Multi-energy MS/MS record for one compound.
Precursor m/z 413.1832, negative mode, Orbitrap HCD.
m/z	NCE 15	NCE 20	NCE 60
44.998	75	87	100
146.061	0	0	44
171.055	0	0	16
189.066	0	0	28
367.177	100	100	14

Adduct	[M+HCOO]-
Fragments	367.177 C20H23N4O3-; 146.061 C9H8NO-
Formula	C20H24N4O3
Smiles	CCn1ccnc1C1OCCCC1NC(=O)c1ccc2c(c1)CCC(=O)N2
